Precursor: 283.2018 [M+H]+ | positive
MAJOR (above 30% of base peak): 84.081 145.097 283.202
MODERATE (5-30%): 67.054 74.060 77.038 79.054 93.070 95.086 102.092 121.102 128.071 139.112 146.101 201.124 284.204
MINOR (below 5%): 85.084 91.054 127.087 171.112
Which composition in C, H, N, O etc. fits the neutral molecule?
C15H26N2O3
Suggested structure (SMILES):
O=C(NC1CCOC2(CCCC2)C1)N1CCCC(O)C1
MS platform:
Bruker timsTOF Pro 2
Which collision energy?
20/40/60 eV combined
CCS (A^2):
164.8
